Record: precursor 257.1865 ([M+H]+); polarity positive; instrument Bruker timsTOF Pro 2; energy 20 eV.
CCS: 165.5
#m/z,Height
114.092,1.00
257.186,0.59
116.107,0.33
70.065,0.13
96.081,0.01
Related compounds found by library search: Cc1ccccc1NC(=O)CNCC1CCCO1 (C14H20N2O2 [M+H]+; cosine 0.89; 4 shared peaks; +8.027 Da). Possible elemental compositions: C13H24N2O3 (+2.1 ppm), C11H21FN6 (-7.6 ppm), C13H24F4 (-8.5 ppm). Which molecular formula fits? C13H24N2O3. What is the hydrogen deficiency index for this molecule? 3. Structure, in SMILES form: CC1COCC(C)N1C(=O)CNCC1CCCO1.
